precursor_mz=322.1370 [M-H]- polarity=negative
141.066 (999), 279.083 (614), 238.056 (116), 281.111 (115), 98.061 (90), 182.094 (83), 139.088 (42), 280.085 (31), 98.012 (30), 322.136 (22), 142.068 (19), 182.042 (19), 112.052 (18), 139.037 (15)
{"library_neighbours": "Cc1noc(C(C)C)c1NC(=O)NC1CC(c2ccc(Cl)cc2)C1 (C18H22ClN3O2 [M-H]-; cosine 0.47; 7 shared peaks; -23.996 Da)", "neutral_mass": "323.1445", "candidate_formulas": "C16H19F2N3O2 (-0.8 ppm), C11H22FN5O3S (+4.8 ppm), C22H17N3 (+6.3 ppm), C8H20F3N5O5 (+8.1 ppm), C9H22N7O4P (-8.7 ppm); 36 CHNOPSFCl formulas within 10 ppm", "formula": "C16H19F2N3O2", "fragments": "279.083 C13H11F2N3O2-, 182.094 C8H12N3O2-, 139.088 C7H11N2O-", "smiles": "Cc1noc(C(C)C)c1NC(=O)NCCc1cc(F)cc(F)c1", "name": "1-[2-(3,5-difluorophenyl)ethyl]-3-[3-methyl-5-(propan-2-yl)-1,2-oxazol-4-yl]urea", "instrument": "Bruker timsTOF Pro 2", "collision_energy": "20 eV", "ccs": "178.4"}
